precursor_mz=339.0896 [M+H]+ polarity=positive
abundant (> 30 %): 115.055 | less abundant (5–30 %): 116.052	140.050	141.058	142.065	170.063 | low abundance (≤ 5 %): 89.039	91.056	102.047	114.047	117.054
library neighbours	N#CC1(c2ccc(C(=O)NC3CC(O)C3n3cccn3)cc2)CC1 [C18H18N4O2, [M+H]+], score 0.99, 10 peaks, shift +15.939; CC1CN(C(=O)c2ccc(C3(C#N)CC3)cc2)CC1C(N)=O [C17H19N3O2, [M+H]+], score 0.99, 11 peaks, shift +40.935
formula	C19H15ClN2O2
rdbe	13
smiles	N#CC1(c2ccc(C(=O)N3CCOc4ccc(Cl)cc43)cc2)CC1
name	1-[4-(6-chloro-3,4-dihydro-2H-1,4-benzoxazine-4-carbonyl)phenyl]cyclopropane-1-carbonitrile
instrument	Bruker timsTOF Pro 2
collision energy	60 eV
ccs	179.7
